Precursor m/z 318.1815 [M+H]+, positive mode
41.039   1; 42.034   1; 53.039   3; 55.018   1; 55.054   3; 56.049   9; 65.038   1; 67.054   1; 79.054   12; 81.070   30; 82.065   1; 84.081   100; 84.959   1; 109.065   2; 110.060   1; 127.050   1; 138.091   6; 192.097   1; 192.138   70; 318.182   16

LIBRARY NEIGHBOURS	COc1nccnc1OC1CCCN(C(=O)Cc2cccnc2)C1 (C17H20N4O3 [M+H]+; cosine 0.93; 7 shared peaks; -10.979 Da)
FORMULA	C17H23N3O3
GROUPS	amide; methoxy; piperidine
SMILES	COc1cncc(OC2CCCN(C(=O)C3CC=CCC3)C2)n1
INSTRUMENT	Orbitrap ID-X, MSn scans merged into one pseudo-MS2
COLLISION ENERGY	NCE 15/20/30/40/60 merged
